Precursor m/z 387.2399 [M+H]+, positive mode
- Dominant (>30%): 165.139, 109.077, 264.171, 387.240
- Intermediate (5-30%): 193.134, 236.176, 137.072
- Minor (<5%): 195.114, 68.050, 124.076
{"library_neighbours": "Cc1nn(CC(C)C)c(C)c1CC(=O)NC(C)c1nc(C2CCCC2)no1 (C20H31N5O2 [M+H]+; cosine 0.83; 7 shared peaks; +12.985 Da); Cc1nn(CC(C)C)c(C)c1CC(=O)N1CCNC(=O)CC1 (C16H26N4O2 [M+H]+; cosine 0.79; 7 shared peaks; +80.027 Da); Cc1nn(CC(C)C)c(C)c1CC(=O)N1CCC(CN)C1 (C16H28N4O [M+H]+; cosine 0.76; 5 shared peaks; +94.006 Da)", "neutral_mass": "386.2318", "formula": "C21H30N4O3", "smiles": "COc1ccc(NC(=O)CN(C)C(=O)Cc2c(C)nn(CC(C)C)c2C)cc1", "instrument": "Bruker timsTOF Pro 2", "collision_energy": "stepped 20/40/60 eV", "ccs": "203.1"}
